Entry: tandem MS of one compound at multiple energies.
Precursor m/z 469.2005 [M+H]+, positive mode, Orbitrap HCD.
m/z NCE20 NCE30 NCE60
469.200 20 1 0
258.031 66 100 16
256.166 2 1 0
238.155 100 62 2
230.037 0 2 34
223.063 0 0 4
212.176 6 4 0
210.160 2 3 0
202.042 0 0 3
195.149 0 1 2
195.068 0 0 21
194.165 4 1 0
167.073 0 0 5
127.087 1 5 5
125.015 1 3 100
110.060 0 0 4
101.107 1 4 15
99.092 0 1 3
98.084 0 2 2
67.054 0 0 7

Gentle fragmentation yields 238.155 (C12H20N3O2+) as the main ion, while stronger fragmentation makes 125.015 (C7H6Cl+) the main ion.
Determine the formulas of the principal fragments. 258.031 C14H9ClNO2+; 238.155 C12H20N3O2+; 230.037 C13H9ClNO+; 125.015 C7H6Cl+; 101.107 C5H13N2+
Neutral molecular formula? C25H29ClN4O3
Which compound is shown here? 1-(1-{4-[(4-CHLOROPHENYL)METHYL]-4H-FURO[3,2-B]PYRROLE-5-CARBONYL}PIPERIDINE-4-CARBONYL)-4-METHYLPIPERAZINE
Structural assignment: CN1CCN(C(=O)C2CCN(C(=O)c3cc4occc4n3Cc3ccc(Cl)cc3)CC2)CC1
